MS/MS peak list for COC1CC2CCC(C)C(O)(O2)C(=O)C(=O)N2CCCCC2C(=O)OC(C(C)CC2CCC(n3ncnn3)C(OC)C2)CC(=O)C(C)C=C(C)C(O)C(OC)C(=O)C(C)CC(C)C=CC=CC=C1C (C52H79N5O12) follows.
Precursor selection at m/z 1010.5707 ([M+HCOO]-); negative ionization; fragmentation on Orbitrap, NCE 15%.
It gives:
BIG PEAKS, >30% | 373.2232 964.5630 [C52H78N5O12-]
MID-SIZE PEAKS, 5-30% | 261.1844 546.3402 590.3322
